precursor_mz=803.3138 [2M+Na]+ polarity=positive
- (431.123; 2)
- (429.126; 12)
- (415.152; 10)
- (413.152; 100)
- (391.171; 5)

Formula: C20H26N2O4S
Instrument: Bruker timsTOF Pro 2
Collision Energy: 40 eV
Ccs: 279.4
